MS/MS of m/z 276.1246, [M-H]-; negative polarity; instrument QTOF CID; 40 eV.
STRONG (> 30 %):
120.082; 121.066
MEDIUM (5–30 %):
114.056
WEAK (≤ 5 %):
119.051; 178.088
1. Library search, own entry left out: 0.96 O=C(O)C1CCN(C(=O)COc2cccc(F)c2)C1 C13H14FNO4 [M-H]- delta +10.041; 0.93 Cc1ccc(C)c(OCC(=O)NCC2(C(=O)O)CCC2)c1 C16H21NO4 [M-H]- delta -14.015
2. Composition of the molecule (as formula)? C15H19NO4
3. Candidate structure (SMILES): Cc1ccc(OCC(=O)N2CCC(C(=O)O)C2)cc1C
4. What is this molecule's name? 1-[2-(3,4-dimethylphenoxy)acetyl]pyrrolidine-3-carboxylic acid
